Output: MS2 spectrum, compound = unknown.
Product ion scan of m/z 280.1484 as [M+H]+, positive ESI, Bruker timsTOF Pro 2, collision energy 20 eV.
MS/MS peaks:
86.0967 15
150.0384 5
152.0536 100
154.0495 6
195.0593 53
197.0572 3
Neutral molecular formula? C14H21N3OS
Best-matching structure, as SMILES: Cc1cnc(C(NC(=O)N(C)C2CCC2)C2CC2)s1
